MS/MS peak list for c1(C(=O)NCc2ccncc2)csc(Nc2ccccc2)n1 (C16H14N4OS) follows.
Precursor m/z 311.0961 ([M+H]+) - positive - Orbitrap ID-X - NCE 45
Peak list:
MINOR, <5%: m/z 135.0551 150.0244 160.0629
MODERATE, 5-30%: m/z 107.0602 175.0323 177.0480 190.0432 293.0856 311.0958
MAJOR, >30%: m/z 108.0680
